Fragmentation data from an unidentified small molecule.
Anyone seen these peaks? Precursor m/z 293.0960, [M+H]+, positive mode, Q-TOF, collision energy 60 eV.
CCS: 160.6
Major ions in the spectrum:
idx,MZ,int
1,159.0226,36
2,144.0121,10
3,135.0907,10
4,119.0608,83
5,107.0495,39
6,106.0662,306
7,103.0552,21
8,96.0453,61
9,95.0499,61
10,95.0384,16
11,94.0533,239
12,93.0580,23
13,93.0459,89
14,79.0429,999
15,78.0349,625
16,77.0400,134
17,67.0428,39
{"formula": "C14H16N2O3S", "smiles": "CC(CNS(=O)(=O)c1cccnc1)Oc1ccccc1"}
